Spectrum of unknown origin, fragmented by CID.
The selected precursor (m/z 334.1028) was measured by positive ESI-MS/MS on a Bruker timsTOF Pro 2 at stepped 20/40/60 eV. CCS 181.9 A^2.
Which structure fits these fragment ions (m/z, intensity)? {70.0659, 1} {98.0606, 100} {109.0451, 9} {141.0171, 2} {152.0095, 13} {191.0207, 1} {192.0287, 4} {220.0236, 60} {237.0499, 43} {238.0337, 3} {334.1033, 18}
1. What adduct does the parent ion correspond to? [M+H]+
2. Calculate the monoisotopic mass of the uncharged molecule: 333.0947
3. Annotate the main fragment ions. 237.0499 C11H10FN2OS+; 220.0236 C11H7FNOS+; 192.0287 C10H7FNS+; 109.0451 C7H6F+; 98.0606 C5H8NO+
4. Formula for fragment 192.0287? C10H7FNS+
5. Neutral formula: C16H16FN3O2S
6. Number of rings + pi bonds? 10
7. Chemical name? 2-[(2-fluorophenyl)methyl]-N-(1-methyl-5-oxopyrrolidin-3-yl)-1,3-thiazole-4-carboxamide
8. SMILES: CN1CC(NC(=O)c2csc(Cc3ccccc3F)n2)CC1=O
